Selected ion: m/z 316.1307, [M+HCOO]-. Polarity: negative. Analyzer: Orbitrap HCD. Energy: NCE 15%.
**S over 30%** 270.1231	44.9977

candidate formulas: C15H17N3O2 (+1.6 ppm), C12H18FN3O3 (-2.7 ppm), C13H22NO3P (-4.5 ppm); 10 CHNOPSFCl formulas within 5 ppm
formula: C15H17N3O2
smiles: COc1cccc(C(=O)NC2CCc3nc[nH]c3C2)c1
